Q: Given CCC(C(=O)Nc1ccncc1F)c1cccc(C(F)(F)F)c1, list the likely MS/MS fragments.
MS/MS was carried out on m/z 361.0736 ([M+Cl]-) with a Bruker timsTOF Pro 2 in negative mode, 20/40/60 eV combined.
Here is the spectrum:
145.029	68
171.041	129
171.046	71
187.073	520
190.016	69
325.099	999
Collision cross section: 180.8
